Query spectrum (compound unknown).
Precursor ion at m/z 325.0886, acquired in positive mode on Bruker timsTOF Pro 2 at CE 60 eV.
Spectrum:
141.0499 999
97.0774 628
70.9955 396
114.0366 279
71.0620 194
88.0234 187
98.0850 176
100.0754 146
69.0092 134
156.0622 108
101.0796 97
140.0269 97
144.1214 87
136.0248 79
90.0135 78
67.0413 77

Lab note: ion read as [M+H]+, so M = 325.0886 - 1.0073 = 324.0813 Da.
Formula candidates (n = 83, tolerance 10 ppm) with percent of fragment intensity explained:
C14H17ClN4OS +0.5 ppm, 83%
C9H14F2N6O3S -0.9 ppm, 85%
C12H13FN6O2S +2.6 ppm, 85%
C12H16N6OS2 -4.3 ppm, 85%
Fragment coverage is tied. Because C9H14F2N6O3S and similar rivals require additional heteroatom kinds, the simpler C12H16N6OS2 is chosen (-4.3 ppm; RDBE 8).
Key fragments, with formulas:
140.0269 C5H6N3S+, loss of C7H11N3OS
69.0092 C2HN2O+, loss of C10H16N4S2
The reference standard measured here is 1-(5-cyclopropyl-1,3,4-thiadiazol-2-yl)-3-{[2-(dimethylamino)-1,3-thiazol-4-yl]methyl}urea, C12H16N6OS2, n1nc(C2CC2)sc1NC(=O)NCc1csc(N(C)C)n1.
